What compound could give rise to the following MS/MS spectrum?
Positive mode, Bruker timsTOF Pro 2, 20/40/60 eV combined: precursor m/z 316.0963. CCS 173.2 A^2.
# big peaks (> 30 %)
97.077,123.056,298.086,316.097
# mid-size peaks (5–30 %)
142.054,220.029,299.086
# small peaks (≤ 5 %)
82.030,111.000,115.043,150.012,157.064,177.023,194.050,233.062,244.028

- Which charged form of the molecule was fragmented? [M+H]+
- What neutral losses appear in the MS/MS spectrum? H2O (water) to 298.086
- What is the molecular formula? C15H14ClN5O
- Elucidated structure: c1ccc(-n2ccc(NC(=O)c3cnn(C)c3C)n2)c(Cl)c1
